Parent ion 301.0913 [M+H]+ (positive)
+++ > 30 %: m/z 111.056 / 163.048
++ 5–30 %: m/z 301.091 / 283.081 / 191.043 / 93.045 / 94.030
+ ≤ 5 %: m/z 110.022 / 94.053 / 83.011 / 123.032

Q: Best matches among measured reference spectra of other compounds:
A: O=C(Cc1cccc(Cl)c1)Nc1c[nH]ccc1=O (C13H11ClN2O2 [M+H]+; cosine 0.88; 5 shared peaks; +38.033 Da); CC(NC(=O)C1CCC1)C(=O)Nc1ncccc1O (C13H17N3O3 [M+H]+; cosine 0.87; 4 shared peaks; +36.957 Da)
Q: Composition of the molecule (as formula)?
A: C12H11F3N4O2
Q: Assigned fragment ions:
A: 283.081 C12H10F3N4O+, 191.043 C7H6F3N2O+, 163.048 C6H6F3N2+, 94.053 C5H6N2+
Q: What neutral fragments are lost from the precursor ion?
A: H2O (water) to 283.081
Q: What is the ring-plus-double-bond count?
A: 8
Q: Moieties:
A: amide, pyridine, pyrazole, trifluoromethyl
Q: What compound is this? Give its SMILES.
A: O=C(Cc1ccn(CC(F)(F)F)n1)Nc1ncccc1O
Q: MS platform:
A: Bruker timsTOF Pro 2
Q: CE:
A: 20/40/60 eV combined
Q: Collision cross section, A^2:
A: 160.0
